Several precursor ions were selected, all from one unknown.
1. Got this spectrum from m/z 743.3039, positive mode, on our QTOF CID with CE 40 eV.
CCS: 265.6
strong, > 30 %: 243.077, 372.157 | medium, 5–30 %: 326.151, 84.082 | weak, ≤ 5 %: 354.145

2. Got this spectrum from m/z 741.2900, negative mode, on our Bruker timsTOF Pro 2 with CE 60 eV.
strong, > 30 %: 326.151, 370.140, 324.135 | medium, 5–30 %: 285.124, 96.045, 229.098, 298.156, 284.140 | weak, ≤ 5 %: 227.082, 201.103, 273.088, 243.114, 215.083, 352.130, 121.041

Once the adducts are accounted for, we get 371.1483 from 743.3039 as [2M+H]+, 371.1486 from 741.2900 as [2M-H]-.
Formula	C19H21N3O5
Fragments	from the [2M+H]+ precursor, 372.157 C19H22N3O5+, 354.145 C19H20N3O4+, 326.151 C18H20N3O3+, 243.077 C13H11N2O3+, 84.082 C5H10N+
Smiles	Cc1nc(C)c(C(=O)Nc2cccc(C(=O)N3CCCCC3C(=O)O)c2)o1
